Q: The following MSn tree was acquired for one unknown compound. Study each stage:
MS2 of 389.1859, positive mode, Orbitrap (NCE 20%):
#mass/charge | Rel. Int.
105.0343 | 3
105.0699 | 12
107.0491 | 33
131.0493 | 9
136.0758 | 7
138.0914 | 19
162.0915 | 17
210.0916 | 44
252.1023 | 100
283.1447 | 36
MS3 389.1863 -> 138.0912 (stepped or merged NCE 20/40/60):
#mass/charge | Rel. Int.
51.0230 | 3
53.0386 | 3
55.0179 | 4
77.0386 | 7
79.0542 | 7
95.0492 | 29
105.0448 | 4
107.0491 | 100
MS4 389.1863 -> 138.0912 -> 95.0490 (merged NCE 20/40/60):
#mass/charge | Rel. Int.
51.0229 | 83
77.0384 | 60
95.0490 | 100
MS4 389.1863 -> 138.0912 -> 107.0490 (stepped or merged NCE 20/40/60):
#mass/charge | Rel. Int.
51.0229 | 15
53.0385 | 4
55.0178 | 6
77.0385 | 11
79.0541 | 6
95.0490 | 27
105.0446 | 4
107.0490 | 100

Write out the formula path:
C24H25N2O3+ -(C16H13NO2)-> C8H12NO+ -(C2H5N)-> C6H7O+
C24H25N2O3+ -(C16H13NO2)-> C8H12NO+ -(CH5N)-> C7H7O+
adduct	[M+H]+
formula	C24H24N2O3
smiles	CN(Cc1ccc(O)cc1)C(=O)CC(NC(=O)c1ccccc1)c1ccccc1
